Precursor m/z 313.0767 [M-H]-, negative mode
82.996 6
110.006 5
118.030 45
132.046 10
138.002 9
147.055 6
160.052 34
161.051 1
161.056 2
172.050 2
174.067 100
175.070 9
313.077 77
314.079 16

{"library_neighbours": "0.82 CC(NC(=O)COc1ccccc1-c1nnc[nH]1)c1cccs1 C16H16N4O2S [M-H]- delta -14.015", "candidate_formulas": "C15H14N4O2S (+0.7 ppm), C15H11F5N2 (-0.8 ppm), C13H16FN2O4P (+2.6 ppm), C10H9F3N8O (-3.7 ppm), C12H13ClF2N6 (-5.9 ppm); 62 CHNOPSFCl formulas within 10 ppm", "formula": "C15H14N4O2S", "precursor_ion": "C15H13N4O2S-", "groups": "amide, benzene ring, thiophene", "smiles": "O=C(COc1cccc(-c2nnc[nH]2)c1)NCc1cccs1", "instrument": "Bruker timsTOF Pro 2", "collision_energy": "20 eV", "ccs": "180.6"}
